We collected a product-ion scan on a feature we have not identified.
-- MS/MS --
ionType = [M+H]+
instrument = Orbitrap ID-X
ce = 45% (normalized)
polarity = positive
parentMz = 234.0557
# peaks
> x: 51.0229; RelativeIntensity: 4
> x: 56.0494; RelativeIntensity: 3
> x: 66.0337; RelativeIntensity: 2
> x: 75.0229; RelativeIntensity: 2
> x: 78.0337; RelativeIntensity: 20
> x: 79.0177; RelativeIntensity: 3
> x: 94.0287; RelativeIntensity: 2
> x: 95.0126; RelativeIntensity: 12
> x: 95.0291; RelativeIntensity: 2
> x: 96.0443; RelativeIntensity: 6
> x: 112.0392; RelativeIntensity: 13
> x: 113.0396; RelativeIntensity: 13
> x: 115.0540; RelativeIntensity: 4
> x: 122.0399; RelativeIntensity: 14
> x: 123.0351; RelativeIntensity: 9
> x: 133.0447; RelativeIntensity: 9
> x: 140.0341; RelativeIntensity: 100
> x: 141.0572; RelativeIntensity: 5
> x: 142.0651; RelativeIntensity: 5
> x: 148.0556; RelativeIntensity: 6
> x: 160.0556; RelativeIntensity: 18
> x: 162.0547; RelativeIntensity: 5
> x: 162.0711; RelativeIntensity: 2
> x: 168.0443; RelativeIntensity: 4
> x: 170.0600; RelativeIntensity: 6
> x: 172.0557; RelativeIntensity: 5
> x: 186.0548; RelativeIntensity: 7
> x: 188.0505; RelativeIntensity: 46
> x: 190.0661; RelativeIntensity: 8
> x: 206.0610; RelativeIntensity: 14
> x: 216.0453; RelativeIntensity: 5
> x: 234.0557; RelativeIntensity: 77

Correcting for [M+H]+, the parent compound comes out at 234.0557 - 1.0073 = 233.0484 Da.
Formula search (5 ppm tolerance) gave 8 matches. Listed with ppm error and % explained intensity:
C10H10F3NS -0.8 ppm, 48%
C12H8FNO3 -1.7 ppm, 98%
C7H9ClFN5O +2.0 ppm, 32%
C6H9FN5O2P +2.7 ppm, 49%
In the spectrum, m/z 140.0341 is attributed to C6H6NO3+ from C12H8FNO3, which C6H9FN5O2P cannot reproduce.
Chosen: C12H8FNO3. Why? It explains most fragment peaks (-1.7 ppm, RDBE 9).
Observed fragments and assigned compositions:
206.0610 C11H9FNO2+, loss of carbon monoxide (CO)
188.0505 C11H7FNO+, loss of formic acid (or H2O + CO) (CH2O2)
160.0556 C10H7FN+, loss of C2H2O3
140.0341 C6H6NO3+, loss of C6H3F
78.0337 C5H4N+, loss of C7H5FO3
Note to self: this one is c1(C(=O)O)ccc(=O)n(-c2cccc(F)c2)c1, C12H8FNO3.
